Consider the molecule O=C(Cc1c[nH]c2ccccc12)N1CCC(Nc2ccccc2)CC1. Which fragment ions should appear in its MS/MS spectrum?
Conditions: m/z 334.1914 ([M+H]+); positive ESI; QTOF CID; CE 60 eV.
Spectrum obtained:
130.066(1.00) C9H8N+;103.055(0.08) C8H7+;77.039(0.06) C6H5+;84.081(0.05) C5H10N+;128.050(0.02) C9H6N+
